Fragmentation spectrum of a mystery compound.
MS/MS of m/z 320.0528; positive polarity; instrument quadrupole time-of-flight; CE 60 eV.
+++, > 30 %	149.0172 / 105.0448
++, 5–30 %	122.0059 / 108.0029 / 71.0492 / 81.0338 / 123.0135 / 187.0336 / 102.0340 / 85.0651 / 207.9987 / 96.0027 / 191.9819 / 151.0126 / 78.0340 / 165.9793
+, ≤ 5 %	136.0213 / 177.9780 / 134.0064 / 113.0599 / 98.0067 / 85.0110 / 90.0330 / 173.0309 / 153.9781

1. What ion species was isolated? [M+H]+
2. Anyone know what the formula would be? C14H13N3O2S2
3. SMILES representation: COC(=O)C1CC(Sc2nnc3sc4ccccc4n23)C1
